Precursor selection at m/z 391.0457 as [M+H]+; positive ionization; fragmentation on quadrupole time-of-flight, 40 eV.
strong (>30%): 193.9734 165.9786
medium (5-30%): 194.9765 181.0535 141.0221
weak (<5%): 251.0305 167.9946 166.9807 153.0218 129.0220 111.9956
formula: C17H15ClN4OS2
smiles: c1(Cl)cccnc1N1CCC(NC(=O)c2cnc(-c3ccsc3)s2)C1
